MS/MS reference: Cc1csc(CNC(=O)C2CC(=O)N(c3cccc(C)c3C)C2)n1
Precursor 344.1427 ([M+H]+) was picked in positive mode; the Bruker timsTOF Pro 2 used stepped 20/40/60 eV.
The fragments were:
S [>30%]: 112.022 [C5H6NS+] 134.097 [C9H12N+] 211.055 344.144 [C18H22N3O2S+] | M [5-30%]: 105.071 [C8H9+] 188.108 [C12H14NO+] | W [<5%]: 72.004 77.040 [C6H5+] 79.055 91.055 [C7H7+] 103.055 [C8H7+] 107.086 [C8H11+] 119.075 129.049 [C5H9N2S+] 144.082 [C10H10N+] 145.089 [C10H11N+] 146.061 [C9H8NO+] 160.077 [C10H10NO+] 216.102 [C13H14NO2+] 326.133 [C18H20N3OS+]
